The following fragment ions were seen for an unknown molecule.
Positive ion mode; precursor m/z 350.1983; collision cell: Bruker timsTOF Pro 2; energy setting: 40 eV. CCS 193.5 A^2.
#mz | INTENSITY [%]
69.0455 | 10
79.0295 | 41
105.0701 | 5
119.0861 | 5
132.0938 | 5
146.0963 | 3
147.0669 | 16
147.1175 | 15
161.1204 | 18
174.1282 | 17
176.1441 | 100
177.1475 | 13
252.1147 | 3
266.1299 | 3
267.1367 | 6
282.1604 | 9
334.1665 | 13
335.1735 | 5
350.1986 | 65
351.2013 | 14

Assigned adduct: [M+H]+. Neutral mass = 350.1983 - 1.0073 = 349.1910 Da.
Got 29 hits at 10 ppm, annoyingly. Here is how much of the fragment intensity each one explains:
C17H24FN5O2 -1.1 ppm, 87%
C20H23N5O +2.2 ppm, 91%
C12H27N7O3S +4.1 ppm, 83%
C15H23F4N5 +5.9 ppm, 84%
C13H28N5O4P +9.0 ppm, 80%
The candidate C20H23N5O wins on explained fragment intensity; error +2.2 ppm, RDBE 12.
Diagnostic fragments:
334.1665 C19H20N5O+, loss of CH4
176.1441 C12H18N+, loss of C8H6N4O
174.1282 C12H16N+, loss of C8H8N4O
161.1204 C11H15N+, loss of C9H9N4O
147.1175 C11H15+, loss of C9H9N5O
147.0669 C7H7N4+, loss of C13H17NO
79.0295 C4H3N2+, loss of C16H21N3O
Suggested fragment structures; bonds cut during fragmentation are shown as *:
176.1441 *N(C)Cc1ccc(C(C)(C)C)cc1
174.1282 *N(C)Cc1ccc(C(C)(C)C)cc1
147.1175 *Cc1ccc(C(C)(C)C)cc1
147.0669 *c1ccc(-n2ccnc2)nn1
What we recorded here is N-[(4-tert-butylphenyl)methyl]-6-(1H-imidazol-1-yl)-N-methylpyridazine-3-carboxamide, with formula C20H23N5O and SMILES CN(Cc1ccc(C(C)(C)C)cc1)C(=O)c1ccc(-n2ccnc2)nn1.
